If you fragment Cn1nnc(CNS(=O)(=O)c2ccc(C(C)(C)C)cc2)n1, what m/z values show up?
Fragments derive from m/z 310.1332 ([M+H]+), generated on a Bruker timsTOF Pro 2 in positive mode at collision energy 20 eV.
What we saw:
Dominant, above 30% of base peak | 133.102 [C10H13+],197.064 [C10H13O2S+],292.123 [C13H18N5OS+],310.134 [C13H20N5O2S+]
Intermediate, 5-30% | 161.108
Minor, below 5% | 105.071,151.113
Collision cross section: 177.3
